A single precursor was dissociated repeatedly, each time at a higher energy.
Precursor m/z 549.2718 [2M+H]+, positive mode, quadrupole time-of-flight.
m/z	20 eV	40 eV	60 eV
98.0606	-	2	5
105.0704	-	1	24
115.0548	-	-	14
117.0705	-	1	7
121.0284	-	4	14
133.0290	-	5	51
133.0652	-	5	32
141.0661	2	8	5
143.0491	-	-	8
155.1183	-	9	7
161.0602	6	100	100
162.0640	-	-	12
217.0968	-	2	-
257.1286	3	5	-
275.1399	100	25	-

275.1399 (C15H19N2O3+) rules the low-energy spectrum, and 161.0602 (C10H9O2+) rules the high-energy one.
Major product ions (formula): 275.1399 C15H19N2O3+; 161.0602 C10H9O2+; 133.0652 C9H9O+; 133.0290 C8H5O2+; 121.0284 C7H5O2+; 115.0548 C9H7+; 105.0704 C8H9+
Top-ranked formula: C15H18N2O3
Please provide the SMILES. C=CCOc1ccccc1C(=O)NCC1CCC(=O)N1
